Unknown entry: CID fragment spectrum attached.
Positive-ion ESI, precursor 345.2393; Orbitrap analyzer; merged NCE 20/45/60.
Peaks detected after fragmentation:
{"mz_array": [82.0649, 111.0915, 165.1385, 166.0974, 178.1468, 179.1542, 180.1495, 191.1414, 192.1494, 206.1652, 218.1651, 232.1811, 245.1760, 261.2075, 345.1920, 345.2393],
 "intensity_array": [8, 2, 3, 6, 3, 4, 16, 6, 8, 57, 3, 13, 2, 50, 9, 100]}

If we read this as [M+H]+, the neutral should be 345.2393 - 1.0073 = 344.2320 Da.
A 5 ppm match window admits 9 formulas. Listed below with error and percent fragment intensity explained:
C18H36N2S2 +0.1 ppm, 9%
C18H28N6O -1.3 ppm, 99%
C10H30ClFN10 -2.1 ppm, 41%
C17H32N2O5 +2.6 ppm, 9%
C15H29FN6O2 -4.6 ppm, 61%
Record: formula C18H28N6O; mass accuracy -1.3 ppm; RDBE 8; chosen by fragment support.
Fragment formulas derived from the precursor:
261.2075 C15H25N4+, loss of C3H4N2O
232.1811 C14H22N3+, loss of C4H7N3O
206.1652 C12H20N3+, loss of C6H9N3O
192.1494 C11H18N3+, loss of C7H11N3O
180.1495 C10H18N3+, loss of C8H11N3O
Bond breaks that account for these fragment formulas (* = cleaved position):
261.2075 *CN1CCN(c2cc(CC)nc(C(C)(C)C)n2)CC1
232.1811 *CCN(CC*)c1cc(CC)nc(C(C)(C)C)n1
180.1495 *N(*)c1cc(CC)nc(C(C)(C)C)n1
Verdict: 2-tert-butyl-4-ethyl-6-{4-[(5-methyl-1,3,4-oxadiazol-2-yl)methyl]piperazin-1-yl}pyrimidine, formula C18H28N6O, SMILES CCc1cc(N2CCN(Cc3nnc(C)o3)CC2)nc(C(C)(C)C)n1.
